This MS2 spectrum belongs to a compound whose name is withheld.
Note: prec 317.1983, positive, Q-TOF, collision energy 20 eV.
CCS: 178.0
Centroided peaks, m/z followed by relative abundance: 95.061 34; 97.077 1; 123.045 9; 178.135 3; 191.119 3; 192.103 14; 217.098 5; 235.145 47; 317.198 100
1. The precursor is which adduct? [M+H]+
2. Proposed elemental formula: C17H24N4O2
3. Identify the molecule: 2,5-dimethyl-N-{1-[(1-methyl-1H-imidazol-2-yl)methyl]piperidin-4-yl}furan-3-carboxamide
4. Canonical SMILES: Cc1cc(C(=O)NC2CCN(Cc3nccn3C)CC2)c(C)o1
